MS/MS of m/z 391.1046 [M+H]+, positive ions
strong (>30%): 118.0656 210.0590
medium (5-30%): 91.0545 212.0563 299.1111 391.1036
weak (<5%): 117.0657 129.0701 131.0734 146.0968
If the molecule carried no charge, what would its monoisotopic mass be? 390.0962
Formulas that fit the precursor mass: C18H16F2N4O2S (+2.9 ppm), C15H22F4O3S2 (+6.9 ppm), C19H19ClF4O2 (-9.3 ppm); 180 CHNOPSFCl formulas within 10 ppm
Determine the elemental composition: C18H16F2N4O2S
What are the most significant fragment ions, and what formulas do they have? 299.1111 C16H13F2N4+, 210.0590 C10H12NO2S+, 129.0701 C10H9+, 118.0656 C8H8N+, 91.0545 C7H7+
Compound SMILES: O=S1(=O)CCCN1c1cccc(CNc2ncnc3cc(F)c(F)cc23)c1
Instrument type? Bruker timsTOF Pro 2
CE: 40 eV
Collision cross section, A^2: 181.2
